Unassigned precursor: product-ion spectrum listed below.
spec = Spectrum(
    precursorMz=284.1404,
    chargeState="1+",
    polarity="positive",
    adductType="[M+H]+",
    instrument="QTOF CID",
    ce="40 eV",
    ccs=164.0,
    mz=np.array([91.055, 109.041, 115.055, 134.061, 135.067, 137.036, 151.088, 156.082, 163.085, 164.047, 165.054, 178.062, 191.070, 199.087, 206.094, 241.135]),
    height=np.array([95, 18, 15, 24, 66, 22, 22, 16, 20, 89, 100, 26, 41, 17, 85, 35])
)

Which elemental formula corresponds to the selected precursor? C16H18N3O2+. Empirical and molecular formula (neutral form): C16H17N3O2. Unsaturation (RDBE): 10. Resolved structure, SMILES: C=CCN1CC2=C(C1=O)C(c1ccccc1)NC(=O)N2C.
